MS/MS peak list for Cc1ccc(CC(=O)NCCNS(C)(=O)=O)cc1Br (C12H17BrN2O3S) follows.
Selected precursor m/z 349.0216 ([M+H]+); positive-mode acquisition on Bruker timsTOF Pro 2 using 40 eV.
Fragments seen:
77.039:2[C6H5+] 103.055:5[C8H7+] 104.062:12[C8H8+] 122.027:58[C3H8NO2S+] 139.054:37 182.981:100[C8H8Br+]
